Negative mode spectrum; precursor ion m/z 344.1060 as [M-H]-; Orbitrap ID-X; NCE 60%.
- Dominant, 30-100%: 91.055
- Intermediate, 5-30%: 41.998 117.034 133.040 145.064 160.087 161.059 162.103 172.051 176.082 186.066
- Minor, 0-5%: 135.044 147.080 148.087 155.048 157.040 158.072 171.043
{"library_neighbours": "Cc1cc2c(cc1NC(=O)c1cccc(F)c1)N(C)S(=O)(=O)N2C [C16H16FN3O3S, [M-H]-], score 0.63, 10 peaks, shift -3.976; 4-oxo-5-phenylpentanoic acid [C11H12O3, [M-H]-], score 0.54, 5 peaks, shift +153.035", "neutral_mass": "345.1147", "candidate_formulas": "C9H23N5O5S2 (-2.3 ppm), C20H15F4N (-2.3 ppm), C17H19N3O3S (-4.2 ppm); 38 CHNOPSFCl formulas within 5 ppm", "formula": "C17H19N3O3S", "fragments": "160.087 C9H10N3-; 91.055 C7H7-; 41.998 CNO-", "diagnostic_ions": "41.998 = cyanate", "rdbe": "10", "smiles": "Cc1cc2c(cc1NC(=O)Cc1ccccc1)N(C)S(=O)(=O)N2C"}
